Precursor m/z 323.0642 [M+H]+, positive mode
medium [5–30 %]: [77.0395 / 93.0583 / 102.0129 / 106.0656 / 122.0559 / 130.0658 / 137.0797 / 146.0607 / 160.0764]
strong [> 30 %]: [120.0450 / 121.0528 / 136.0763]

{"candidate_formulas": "C11H21Cl2FO3S (-1.0 ppm), C10H7FN8O4 (-1.6 ppm), C13H14N4O2S2 (+3.4 ppm), C17H16ClFOS (-7.8 ppm), C9H18Cl2F2N4S (-8.7 ppm); 96 CHNOPSFCl formulas within 10 ppm", "formula": "C13H14N4O2S2", "groups": "lactam; methoxy; thioether; benzene ring", "smiles": "COc1ccccc1N1CCC(Sc2nnc(N)s2)C1=O", "instrument": "Bruker timsTOF Pro 2", "collision_energy": "60 eV", "ccs": "172.4"}
